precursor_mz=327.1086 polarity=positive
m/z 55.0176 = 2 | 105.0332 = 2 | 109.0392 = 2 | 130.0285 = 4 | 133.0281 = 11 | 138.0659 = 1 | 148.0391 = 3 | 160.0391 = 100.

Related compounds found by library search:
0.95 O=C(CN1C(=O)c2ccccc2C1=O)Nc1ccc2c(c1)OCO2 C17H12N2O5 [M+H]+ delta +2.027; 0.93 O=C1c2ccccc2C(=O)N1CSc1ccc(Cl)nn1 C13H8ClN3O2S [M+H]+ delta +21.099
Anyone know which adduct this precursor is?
[M+H]+
Possible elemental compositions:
C8H15F5N4O4 (-0.1 ppm), C16H14N4O4 (-0.6 ppm), C6H18ClF3N8S (-0.8 ppm); 34 CHNOPSFCl formulas within 5 ppm
Q: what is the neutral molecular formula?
C16H14N4O4
Fragmentation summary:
160.0391 C9H6NO2+, 133.0281 C8H5O2+, 130.0285 C8H4NO+
Detected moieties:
amide, imide, benzene ring
Name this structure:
2-((5-(1-acetylazetidin-3-yl)-1,2,4-oxadiazol-3-yl)methyl)isoindoline-1,3-dione
Compound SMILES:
CC(=O)N1CC(c2nc(CN3C(=O)c4ccccc4C3=O)no2)C1
MS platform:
Orbitrap ID-X
Energy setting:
NCE 60%
